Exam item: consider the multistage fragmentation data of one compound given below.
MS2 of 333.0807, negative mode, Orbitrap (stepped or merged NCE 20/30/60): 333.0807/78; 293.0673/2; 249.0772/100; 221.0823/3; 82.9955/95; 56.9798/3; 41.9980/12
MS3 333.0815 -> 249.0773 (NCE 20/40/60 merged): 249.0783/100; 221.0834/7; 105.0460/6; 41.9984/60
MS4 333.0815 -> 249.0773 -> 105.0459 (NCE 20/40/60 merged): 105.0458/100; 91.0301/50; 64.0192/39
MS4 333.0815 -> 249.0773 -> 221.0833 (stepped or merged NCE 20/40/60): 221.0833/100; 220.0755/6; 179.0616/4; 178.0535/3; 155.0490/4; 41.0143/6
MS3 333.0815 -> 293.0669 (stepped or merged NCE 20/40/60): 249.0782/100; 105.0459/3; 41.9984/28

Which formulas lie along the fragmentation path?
C18H13N4OS- -(C4H4S)-> C14H9N4O- -(CO)-> C13H9N4-
Adduct	[M-H]-
Formula	C18H14N4OS
Smiles	c1ccc(-c2nc3ncccn3c2C)cc1NC(=O)c1cccs1
